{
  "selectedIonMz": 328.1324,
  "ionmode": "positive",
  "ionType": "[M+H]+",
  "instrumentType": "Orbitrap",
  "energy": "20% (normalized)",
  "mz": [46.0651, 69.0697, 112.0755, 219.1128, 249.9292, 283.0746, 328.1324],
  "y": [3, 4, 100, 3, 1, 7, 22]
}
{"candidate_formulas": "C17H18ClN5 (+0.2 ppm), C14H21N3O4S (-0.5 ppm), C14H18F5NO2 (-2.0 ppm), C13H19FN5O2P (-2.8 ppm), C11H22FN3O5S (-4.0 ppm); 24 CHNOPSFCl formulas within 5 ppm", "formula": "C14H21N3O4S", "fragments": "283.0746 C12H15N2O4S+; 112.0755 C6H10NO+; 69.0697 C5H9+", "rdbe": "6", "smiles": "CN(C)S(=O)(=O)Nc1cccc(OC(=O)N2CCCCC2)c1"}
